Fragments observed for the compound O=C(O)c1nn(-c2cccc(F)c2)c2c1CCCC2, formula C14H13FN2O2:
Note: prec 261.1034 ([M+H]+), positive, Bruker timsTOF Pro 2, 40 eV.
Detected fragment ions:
(95.030,13%) "C6H4F+"; (122.041,10%); (146.041,3%); (148.057,9%);
(173.053,18%) "C10H6FN2+"; (187.068,4%) "C11H8FN2+"; (188.088,5%); (200.075,6%) "C12H9FN2+";
(215.062,9%) "C12H8FN2O+"; (215.098,3%) "C13H12FN2+"; (243.093,100%) "C14H12FN2O+"
